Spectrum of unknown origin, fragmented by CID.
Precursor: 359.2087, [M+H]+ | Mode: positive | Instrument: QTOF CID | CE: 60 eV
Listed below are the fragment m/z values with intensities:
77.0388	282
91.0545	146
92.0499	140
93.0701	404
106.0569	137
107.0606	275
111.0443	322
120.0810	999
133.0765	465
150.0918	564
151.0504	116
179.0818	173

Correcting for [M+H]+, the parent compound comes out at 359.2087 - 1.0073 = 358.2014 Da.
Even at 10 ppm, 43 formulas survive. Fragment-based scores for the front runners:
C16H27FN4O4 -0.6 ppm, 97%
C17H31N2O4P -2.0 ppm, 97%
C19H26N4O3 +2.6 ppm, 97%
C13H27N8O2P +5.5 ppm, 97%
C16H30N4O3S -6.8 ppm, 97%
Rather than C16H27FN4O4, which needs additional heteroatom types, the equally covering C19H26N4O3 is selected (+2.6 ppm, RDBE 9).
Proposed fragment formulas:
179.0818 C9H11N2O2+, loss of C10H16N2O
151.0504 C7H7N2O2+, loss of C12H20N2O
150.0918 C9H12NO+, loss of C10H15N3O2
133.0765 C8H9N2+, loss of C11H18N2O3
120.0810 C8H10N+, loss of C11H17N3O3
111.0443 C6H7O2+, loss of C13H20N4O
107.0606 C6H7N2+, loss of C13H20N2O3
92.0499 C6H6N+, loss of C13H21N3O3
91.0545 C7H7+, loss of C12H20N4O3
Proposed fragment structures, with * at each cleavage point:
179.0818 *C(=O)C1CCCOC1c1ncc[nH]1
150.0918 *Cc1ncc(C)c(OC)c1C
120.0810 *Cc1ncc(C)c(*)c1C
111.0443 *C(=O)C1CCCOC1*
The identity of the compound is C(c1ncc(C)c(OC)c1C)N(C)C(=O)C1CCCOC1c1ncc[nH]1, formula C19H26N4O3.
